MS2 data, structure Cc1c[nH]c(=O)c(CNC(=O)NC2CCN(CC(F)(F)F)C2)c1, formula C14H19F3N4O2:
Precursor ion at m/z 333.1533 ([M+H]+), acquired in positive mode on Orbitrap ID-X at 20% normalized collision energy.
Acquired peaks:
mz_values <- c(122.0599, 139.0865, 165.0659, 169.0948, 333.1537)
intensity_values <- c(68, 100, 27, 47, 5)
annotation <- c("C7H8NO+", "C7H11N2O+", "C8H9N2O2+", "C6H12F3N2+", "C14H20F3N4O2+")
